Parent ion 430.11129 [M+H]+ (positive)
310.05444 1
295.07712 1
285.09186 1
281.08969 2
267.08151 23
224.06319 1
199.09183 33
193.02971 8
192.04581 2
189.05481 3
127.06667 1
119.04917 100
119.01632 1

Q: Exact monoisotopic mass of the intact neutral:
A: 429.1046
Q: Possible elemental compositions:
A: C17H27Cl2FNO4P (+0.3 ppm), C22H20FNO5S (-1.4 ppm), C16H28ClNO6S2 (-1.5 ppm), C20H14F3N5O3 (-2.0 ppm), C17H24ClN5O2S2 (-4.6 ppm); 124 CHNOPSFCl formulas within 5 ppm
Q: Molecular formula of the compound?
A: C22H20FNO5S
Q: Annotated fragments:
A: 267.08151 C17H12FO2+, 199.09183 C14H12F+, 119.04917 C8H7O+
Q: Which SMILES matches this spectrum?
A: C(O)(=C1C(=O)C(=O)N(C2CCS(=O)(=O)C2)C1c1ccccc1F)c1ccc(C)cc1
Q: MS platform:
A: Orbitrap ID-X
Q: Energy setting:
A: 30% (normalized)
